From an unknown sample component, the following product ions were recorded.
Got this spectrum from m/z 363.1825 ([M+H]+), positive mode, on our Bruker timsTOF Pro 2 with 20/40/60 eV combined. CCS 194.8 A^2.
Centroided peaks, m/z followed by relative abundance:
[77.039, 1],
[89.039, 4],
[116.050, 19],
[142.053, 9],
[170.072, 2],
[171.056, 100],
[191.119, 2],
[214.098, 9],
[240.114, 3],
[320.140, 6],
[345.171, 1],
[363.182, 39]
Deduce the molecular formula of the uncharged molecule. C21H22N4O2
Identify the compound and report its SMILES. COc1cccc(N2CCN(C(=O)c3ccn(-c4ccccc4)n3)CC2)c1
